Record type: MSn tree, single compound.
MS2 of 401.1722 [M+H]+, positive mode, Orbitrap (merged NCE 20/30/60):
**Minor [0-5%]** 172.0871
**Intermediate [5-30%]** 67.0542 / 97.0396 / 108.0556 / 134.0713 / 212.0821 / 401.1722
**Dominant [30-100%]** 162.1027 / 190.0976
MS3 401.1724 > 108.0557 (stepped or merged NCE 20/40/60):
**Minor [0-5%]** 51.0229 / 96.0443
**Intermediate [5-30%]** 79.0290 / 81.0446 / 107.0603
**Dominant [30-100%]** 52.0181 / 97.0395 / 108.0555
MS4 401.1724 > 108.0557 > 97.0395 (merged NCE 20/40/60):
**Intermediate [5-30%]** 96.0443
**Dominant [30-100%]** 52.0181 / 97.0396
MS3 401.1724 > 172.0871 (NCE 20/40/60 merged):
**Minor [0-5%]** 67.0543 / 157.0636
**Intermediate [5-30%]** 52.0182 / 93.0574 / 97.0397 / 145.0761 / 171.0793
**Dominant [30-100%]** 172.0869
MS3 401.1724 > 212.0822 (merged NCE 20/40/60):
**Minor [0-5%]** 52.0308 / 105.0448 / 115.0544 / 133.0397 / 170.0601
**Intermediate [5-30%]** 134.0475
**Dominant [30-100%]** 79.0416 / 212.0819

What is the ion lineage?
C22H21N6O2+ -(C17H15N3O2)-> C5H6N3+
C22H21N6O2+ -(C10H11N3O)-> C12H10N3O+
formula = C22H20N6O2
smiles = c1cncc(Oc2ccc(-c3noc(C4CCCN(c5cnccn5)C4)n3)cc2)c1
